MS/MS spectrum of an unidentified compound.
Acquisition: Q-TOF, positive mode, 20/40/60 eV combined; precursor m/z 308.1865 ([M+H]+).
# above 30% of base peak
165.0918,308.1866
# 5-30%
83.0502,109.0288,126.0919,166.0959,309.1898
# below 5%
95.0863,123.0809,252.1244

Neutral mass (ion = [M+H]+): 308.1865 - 1.0073 = 307.1792 Da.
Formula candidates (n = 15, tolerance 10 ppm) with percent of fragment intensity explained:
C10H25N7O2S +0.6 ppm, 12%
C17H25NO4 +2.8 ppm, 78%
C15H27F2NOS +3.5 ppm, 12%
C15H22FN5O -5.3 ppm, 10%
Fragment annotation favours C17H25NO4, with a +2.8 ppm error and RDBE of 6.
Taking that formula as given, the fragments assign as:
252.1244 C13H18NO4+, loss of butene (C4H8)
165.0918 C10H13O2+, loss of C7H13NO2
126.0919 C7H12NO+, loss of C10H14O3
123.0809 C8H11O+, loss of C9H15NO3
109.0288 C6H5O2+, loss of C11H21NO2
83.0502 C5H7O+, loss of C12H19NO3
Annotation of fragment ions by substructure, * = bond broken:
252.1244 *c1cc(C(=O)N2CCOC3(CCOC3)C2)c(C)o1
165.0918 *C(=O)c1cc(C(C)(C)C)oc1C
109.0288 *C(=O)c1cc(*)oc1C
83.0502 *CC1(*)CCOC1
Final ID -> Cc1oc(C(C)(C)C)cc1C(=O)N1CCOC2(CCOC2)C1 | C17H25NO4
Isomers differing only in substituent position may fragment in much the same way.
